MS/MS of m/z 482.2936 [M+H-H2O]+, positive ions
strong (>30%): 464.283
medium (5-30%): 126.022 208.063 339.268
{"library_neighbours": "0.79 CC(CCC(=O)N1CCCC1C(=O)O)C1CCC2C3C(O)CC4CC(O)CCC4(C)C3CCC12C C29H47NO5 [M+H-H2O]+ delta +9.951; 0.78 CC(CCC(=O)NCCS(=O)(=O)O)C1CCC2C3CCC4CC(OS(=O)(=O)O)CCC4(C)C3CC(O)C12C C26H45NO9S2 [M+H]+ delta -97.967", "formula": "C26H45NO6S", "fragments": "464.283 C26H42NO4S+, 339.268 C24H35O+, 208.063 C7H14NO4S+, 126.022 C2H8NO3S+", "smiles": "CC(CCC(=O)NCCS(=O)(=O)O)C1CCC2C3C(O)CC4CC(O)CCC4(C)C3CCC12C", "reported_from": "Homo sapiens", "instrument": "Orbitrap ID-X", "collision_energy": "NCE 15"}
